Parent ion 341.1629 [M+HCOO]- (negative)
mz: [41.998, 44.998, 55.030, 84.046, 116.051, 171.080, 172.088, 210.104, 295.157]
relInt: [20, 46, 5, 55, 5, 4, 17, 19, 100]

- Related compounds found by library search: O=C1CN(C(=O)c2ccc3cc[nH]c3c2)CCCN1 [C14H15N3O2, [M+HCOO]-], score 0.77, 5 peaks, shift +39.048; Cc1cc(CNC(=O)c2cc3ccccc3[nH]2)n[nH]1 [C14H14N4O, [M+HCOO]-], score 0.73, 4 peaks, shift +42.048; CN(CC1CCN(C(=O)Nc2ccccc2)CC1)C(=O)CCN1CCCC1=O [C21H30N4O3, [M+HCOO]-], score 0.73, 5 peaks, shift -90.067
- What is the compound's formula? C17H20N4O
- Write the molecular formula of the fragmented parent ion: C18H21N4O3-
- Can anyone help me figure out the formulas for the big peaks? 295.157 C17H19N4O-, 210.104 C13H12N3-, 172.088 C10H10N3-, 171.080 C10H9N3-, 84.046 C4H6NO-, 41.998 CNO-
- Which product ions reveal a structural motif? 41.998 = cyanate
- Structural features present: amide; benzene ring
- Can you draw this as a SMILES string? O=C(NC1CCc2nnc(Cc3ccccc3)n2C1)C1CC1
- Instrument: Orbitrap ID-X, MSn scans merged into one pseudo-MS2
- CE: NCE 15/20/40/60 merged
